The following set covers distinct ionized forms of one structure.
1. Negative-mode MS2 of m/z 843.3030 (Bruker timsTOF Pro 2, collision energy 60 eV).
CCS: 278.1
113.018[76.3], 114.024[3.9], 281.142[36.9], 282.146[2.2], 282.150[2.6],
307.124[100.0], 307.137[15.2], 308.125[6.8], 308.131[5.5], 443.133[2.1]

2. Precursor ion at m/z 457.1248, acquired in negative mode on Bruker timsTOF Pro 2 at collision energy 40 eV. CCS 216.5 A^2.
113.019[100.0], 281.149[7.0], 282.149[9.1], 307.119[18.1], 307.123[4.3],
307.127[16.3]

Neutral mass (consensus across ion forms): 422.1551 from 843.3030 as [2M-H]-, 422.1554 from 457.1248 as [M+Cl]-
Formula: C18H26N6O2S2
Fragments: from the [2M-H]- precursor, 307.124 C14H19N4O2S-; 113.018 C4H5N2S-
Smiles: Cc1cnc(NC(=O)NCC2CCCC(CNC(=O)Nc3ncc(C)s3)C2)s1
